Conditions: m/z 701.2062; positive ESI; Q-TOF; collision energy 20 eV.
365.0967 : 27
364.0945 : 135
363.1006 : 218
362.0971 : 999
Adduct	[2M+Na]+
Formula	C15H21N3O2S2
Fragments	362.0971 C15H21N3NaO2S2+
